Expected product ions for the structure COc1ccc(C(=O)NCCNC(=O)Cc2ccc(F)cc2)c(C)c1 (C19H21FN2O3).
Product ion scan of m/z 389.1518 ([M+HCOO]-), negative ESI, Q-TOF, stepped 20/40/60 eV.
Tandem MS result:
343.1471 999 C19H20FN2O3-
207.1143 339 C11H15N2O2-
135.0255 48 C8H4FO-
109.0456 42 C7H6F-
121.0662 32 C8H9O-
233.0922 23 C12H13N2O3-
Collision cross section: 193.4
